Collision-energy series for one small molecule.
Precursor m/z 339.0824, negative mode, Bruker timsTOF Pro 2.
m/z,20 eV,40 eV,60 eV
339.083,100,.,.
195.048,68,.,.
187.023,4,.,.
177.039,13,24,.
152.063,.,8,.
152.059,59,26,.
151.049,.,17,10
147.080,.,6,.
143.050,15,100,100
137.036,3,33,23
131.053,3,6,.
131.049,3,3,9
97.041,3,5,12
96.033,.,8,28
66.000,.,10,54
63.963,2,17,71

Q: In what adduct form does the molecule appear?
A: [M-H]-
Q: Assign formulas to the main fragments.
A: 195.048 C10H11O2S-; 152.059 C7H8N2O2-; 137.036 C6H5N2O2-; 96.033 C4H4N2O-; 63.963 O2S-
Q: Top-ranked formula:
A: C15H17FN2O4S
Q: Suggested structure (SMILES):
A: Cc1cc(NC(=O)C(C)S(=O)(=O)C(C)c2ccccc2F)on1
